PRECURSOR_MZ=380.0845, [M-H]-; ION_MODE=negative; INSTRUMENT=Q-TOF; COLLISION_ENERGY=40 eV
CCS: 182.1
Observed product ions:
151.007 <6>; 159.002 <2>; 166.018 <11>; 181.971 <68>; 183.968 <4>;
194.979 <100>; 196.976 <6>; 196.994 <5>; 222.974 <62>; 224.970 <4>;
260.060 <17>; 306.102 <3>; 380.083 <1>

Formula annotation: C17H20ClN3O3S. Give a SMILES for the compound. CCOC(=O)C1CCCN(C(=O)CSc2nc3cc(Cl)ccc3[nH]2)C1.
